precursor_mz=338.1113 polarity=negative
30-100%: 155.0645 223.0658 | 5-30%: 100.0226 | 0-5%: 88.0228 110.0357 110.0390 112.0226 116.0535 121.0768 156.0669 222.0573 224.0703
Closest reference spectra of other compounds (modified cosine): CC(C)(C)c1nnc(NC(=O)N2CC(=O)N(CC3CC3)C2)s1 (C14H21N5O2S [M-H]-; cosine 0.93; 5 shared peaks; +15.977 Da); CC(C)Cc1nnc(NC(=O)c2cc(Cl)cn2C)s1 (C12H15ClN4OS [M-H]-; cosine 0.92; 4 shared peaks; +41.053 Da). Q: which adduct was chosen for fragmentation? [M-H]-. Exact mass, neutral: 339.1188. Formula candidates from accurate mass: C14H21N5OS2 (-0.5 ppm), C19H15F2N3O (+0.8 ppm), C10H18FN5O7 (-1.3 ppm); 64 CHNOPSFCl formulas within 10 ppm. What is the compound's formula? C14H21N5OS2. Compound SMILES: CCCCc1nnc(NC(=O)N(C)Cc2cnc(CC)s2)s1. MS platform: Bruker timsTOF Pro 2. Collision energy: 40 eV. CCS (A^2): 188.7.
